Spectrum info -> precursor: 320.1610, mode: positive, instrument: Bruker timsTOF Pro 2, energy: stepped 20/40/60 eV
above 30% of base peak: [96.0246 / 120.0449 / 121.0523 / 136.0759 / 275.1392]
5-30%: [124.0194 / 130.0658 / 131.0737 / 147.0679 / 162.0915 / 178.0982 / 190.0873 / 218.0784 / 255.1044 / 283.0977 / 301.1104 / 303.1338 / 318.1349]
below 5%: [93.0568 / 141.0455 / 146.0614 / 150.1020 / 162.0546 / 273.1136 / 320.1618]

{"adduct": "[M+H]+", "precursor_ion": "C16H22N3O4+", "formula": "C16H21N3O4", "groups": "amide; lactam; methoxy; benzene ring", "smiles": "COc1ccccc1N1CC(C(=O)NC(C)(C)C(N)=O)CC1=O", "name": "2-{[1-(2-methoxyphenyl)-5-oxopyrrolidin-3-yl]formamido}-2-methylpropanamide"}
